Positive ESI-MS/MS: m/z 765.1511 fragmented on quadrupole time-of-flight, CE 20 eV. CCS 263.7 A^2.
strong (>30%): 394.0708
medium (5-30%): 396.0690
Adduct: [2M+Na]+
Neutral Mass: 371.0803
Formula: C17H16F3NO3S
